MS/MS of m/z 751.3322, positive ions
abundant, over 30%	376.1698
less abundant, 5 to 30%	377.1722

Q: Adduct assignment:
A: [2M+H]+
Q: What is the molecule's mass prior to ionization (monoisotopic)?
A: 375.1617
Q: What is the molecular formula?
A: C19H25N3O3S
Q: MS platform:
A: Bruker timsTOF Pro 2
Q: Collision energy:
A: 20 eV
Q: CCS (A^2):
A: 265.2
